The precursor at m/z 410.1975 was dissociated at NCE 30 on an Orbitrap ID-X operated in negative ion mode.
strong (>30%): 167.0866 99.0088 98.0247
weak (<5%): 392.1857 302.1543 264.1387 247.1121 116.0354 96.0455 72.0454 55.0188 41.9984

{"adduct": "[M-H]-", "neutral_mass": "411.2046", "candidate_formulas": "C24H29NO5 (+0.5 ppm), C11H28F3N7O6 (-1.3 ppm), C14H31Cl2N9O (+4.7 ppm); 34 CHNOPSFCl formulas within 5 ppm", "formula": "C24H29NO5", "fragments": "392.1857 C24H26NO4-, 264.1387 C18H18NO-, 167.0866 C13H11-, 116.0354 C4H6NO3-, 99.0088 C4H3O3-, 98.0247 C4H4NO2-, 55.0188 C3H3O-", "neutral_losses": "H2O (water) to 392.1857", "class": "Biphenyls and derivatives", "smiles": "CCOC(=O)C(C)CC(Cc1ccc(-c2ccccc2)cc1)NC(=O)CCC(=O)O", "name": "Sacubitril"}
